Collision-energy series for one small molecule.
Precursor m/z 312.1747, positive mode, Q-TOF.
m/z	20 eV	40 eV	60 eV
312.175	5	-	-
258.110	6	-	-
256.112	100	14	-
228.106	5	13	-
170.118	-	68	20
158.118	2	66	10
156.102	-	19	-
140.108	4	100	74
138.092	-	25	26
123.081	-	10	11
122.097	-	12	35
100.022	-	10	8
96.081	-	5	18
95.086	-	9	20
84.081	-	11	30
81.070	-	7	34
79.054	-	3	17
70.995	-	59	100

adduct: [M+H]+
formula: C15H25N3O2S
smiles: CC(C)(C)OC(=O)CCC1CCCCN1Cc1csnn1
